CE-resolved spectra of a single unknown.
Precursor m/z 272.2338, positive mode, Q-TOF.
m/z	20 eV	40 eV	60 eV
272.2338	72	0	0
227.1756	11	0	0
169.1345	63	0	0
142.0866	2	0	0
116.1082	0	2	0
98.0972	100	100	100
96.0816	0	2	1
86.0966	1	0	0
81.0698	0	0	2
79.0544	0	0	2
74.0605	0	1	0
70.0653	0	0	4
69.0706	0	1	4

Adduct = [M+H]+
Formula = C14H29N3O2
Smiles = CCNC(=O)N1CCC(CN(CCO)C(C)C)CC1
